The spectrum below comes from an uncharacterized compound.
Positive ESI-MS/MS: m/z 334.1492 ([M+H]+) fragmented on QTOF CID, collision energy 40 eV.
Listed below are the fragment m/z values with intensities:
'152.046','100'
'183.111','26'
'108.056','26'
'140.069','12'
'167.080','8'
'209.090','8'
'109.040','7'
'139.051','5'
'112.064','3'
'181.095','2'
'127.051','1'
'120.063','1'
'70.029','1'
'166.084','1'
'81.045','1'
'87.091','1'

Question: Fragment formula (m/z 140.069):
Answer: C5H9F3N+
Question: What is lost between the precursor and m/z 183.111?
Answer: C6H5N3O2
Question: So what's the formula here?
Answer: C13H18F3N5O2
Question: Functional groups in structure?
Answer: methoxy, tertiary amine, urea, piperazine, pyrimidine, trifluoromethyl
Question: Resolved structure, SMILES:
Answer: COc1nccc(NC(=O)N2CCN(C(C)C(F)(F)F)CC2)n1
